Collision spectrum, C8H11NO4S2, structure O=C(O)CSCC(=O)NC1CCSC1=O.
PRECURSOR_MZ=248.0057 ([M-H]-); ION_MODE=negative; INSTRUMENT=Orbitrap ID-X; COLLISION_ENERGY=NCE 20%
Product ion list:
**STRONG [over 30%]** 90.985, 110.024
**MEDIUM [5 to 30%]** 46.996, 112.022, 156.012, 248.004
**WEAK [up to 5%]** 126.038, 130.032
